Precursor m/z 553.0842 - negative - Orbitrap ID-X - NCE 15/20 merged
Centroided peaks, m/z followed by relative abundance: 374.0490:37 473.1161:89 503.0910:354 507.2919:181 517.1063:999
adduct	[M+Cl]-
formula	C27H20ClFN4O4
smiles	COc1cc(Nc2ncc3c(n2)-c2ccc(Cl)cc2C(c2c(F)cccc2OC)=NC3)ccc1C(=O)O
name	Alisertib
